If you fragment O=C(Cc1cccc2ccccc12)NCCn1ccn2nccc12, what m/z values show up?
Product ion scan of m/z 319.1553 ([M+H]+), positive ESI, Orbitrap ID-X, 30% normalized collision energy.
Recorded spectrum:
# Big peaks
108.0555 [C5H6N3+], 212.1071 [C14H14NO+]
# Mid-size peaks
141.0699 [C11H9+], 151.0978 [C7H11N4+], 319.1554 [C19H19N4O+]
# Small peaks
122.0712 [C6H8N3+], 301.1451 [C19H17N4+]
